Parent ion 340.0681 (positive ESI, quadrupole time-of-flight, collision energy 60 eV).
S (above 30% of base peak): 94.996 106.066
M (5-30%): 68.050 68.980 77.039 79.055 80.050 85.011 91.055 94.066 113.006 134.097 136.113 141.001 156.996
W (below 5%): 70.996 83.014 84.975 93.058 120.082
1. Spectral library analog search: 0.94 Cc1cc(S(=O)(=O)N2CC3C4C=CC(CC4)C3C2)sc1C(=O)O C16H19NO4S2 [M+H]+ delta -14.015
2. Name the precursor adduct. [M+H]+
3. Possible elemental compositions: C14H15FN3O2PS (+0.5 ppm), C15H17NO4S2 (+2.7 ppm), C12H16ClF2N3O2S (-3.4 ppm), C17H16Cl2FNO (+4.5 ppm); 99 CHNOPSFCl formulas within 10 ppm
4. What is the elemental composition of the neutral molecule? C15H17NO4S2
5. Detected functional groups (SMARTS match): carboxylic acid, sulfonamide, pyrrolidine, thiophene
6. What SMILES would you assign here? Cc1cc(S(=O)(=O)N2CC3C4C=CC(C4)C3C2)sc1C(=O)O
